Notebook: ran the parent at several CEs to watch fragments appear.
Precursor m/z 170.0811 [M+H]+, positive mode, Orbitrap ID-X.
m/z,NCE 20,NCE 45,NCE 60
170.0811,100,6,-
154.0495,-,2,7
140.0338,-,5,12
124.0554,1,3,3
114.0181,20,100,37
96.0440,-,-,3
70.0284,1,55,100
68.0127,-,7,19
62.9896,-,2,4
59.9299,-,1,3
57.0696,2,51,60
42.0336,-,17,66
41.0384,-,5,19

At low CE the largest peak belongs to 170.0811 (C8H12NO3+); by high CE, 70.0284 (C3H4NO+) is largest.
FORMULA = C8H11NO3
SMILES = CC(C)(C)c1ncc(C(=O)O)o1
